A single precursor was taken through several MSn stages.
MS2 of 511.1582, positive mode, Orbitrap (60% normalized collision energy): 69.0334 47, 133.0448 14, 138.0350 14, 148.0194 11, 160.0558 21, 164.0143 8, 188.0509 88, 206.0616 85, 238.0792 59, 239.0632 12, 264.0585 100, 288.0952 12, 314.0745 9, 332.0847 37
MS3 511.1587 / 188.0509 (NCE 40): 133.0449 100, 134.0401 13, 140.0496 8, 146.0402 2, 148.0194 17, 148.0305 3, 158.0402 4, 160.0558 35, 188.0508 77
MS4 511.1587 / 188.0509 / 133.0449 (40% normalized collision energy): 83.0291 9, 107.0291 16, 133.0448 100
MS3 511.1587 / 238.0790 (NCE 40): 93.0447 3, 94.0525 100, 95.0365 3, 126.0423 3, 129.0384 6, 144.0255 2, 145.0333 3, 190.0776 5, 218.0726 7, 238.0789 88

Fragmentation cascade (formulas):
C26H22F3N4O4+, minus C15H15F2N3O3 gives C11H7FNO+, minus C2HNO gives C9H6F+
C26H22F3N4O4+, minus C15H12FNO3 gives C11H10F2N3O+
{"adduct": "[M+H]+", "formula": "C26H21F3N4O4", "smiles": "O=C(Nc1cc(Oc2cc(F)c(NC(=O)C3(C(=O)Nc4ccc(F)cc4)CC3)cc2F)ccn1)C1CC1", "name": "Altiratinib"}
